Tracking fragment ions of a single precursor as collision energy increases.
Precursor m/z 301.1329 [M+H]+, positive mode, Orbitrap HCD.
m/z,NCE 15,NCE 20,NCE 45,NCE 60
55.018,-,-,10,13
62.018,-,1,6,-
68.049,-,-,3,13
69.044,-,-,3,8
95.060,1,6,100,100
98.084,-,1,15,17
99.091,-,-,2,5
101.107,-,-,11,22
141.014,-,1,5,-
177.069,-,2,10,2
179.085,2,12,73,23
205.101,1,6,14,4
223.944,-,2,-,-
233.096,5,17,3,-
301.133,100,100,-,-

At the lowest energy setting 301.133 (C12H21N4O3S+) is the base peak; at the highest, 95.060 (C5H7N2+) is.
formula: C12H20N4O3S
smiles: CC(C(=O)N1CCCN(S(C)(=O)=O)CC1)n1cccn1
